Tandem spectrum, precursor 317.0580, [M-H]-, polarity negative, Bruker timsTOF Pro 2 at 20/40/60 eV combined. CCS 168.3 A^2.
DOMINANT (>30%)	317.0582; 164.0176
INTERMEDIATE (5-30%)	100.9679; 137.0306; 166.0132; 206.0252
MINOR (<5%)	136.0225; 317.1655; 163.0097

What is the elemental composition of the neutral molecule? C13H13F3N2O2S. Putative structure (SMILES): Cc1ccc(NC(=O)C2CCC(=O)N2)c(SC(F)(F)F)c1.
